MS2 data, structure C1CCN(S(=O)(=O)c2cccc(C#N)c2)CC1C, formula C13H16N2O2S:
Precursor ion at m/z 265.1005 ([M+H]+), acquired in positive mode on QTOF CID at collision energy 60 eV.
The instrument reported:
67.0539 (2%); 70.0650 (12%); 75.0226 (6%); 76.0181 (4%); 81.0704 (4%); 84.0810 (100%); 98.0968 (61%); 102.0340 (32%); 130.0389 (3%)
Collision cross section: 159.7
